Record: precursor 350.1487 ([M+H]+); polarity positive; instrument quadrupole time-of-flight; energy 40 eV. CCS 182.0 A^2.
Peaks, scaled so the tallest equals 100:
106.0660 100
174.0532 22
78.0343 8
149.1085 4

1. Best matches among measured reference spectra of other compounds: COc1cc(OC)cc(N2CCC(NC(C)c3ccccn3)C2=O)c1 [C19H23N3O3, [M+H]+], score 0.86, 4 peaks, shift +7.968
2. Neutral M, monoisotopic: 349.1402
3. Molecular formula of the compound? C18H18F3N3O
4. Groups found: lactam, secondary amine, benzene ring, pyridine, trifluoromethyl
5. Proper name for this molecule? 3-{[1-(pyridin-2-yl)ethyl]amino}-1-[4-(trifluoromethyl)phenyl]pyrrolidin-2-one
6. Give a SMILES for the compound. c1cc(N2CCC(NC(C)c3ccccn3)C2=O)ccc1C(F)(F)F
